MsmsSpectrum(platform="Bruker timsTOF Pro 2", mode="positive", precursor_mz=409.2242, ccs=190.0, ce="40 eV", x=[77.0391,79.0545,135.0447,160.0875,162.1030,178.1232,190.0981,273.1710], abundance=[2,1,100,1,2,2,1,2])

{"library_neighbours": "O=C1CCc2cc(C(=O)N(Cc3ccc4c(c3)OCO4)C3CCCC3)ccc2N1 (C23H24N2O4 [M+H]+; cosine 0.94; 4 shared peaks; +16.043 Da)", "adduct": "[M+H]+", "neutral_mass": "408.2161", "candidate_formulas": "C14H30FN8O3P (+1.6 ppm), C23H28N4O3 (+1.9 ppm), C22H33ClN2O3 (-2.6 ppm), C11H28F4N10S (+3.4 ppm), C16H25FN10O2 (+5.7 ppm); 76 CHNOPSFCl formulas within 10 ppm", "formula": "C23H28N4O3", "fragments": "135.0447 C8H7O2+", "diagnostic_ions": "135.0447 = methylenedioxybenzyl or methoxybenzoyl", "name": "N-[(1,3-dioxaindan-5-yl)methyl]-N-cyclopentyl-1-(pyrimidin-2-yl)piperidine-4-carboxamide", "smiles": "O=C(C1CCN(c2ncccn2)CC1)N(Cc1ccc2c(c1)OCO2)C1CCCC1"}
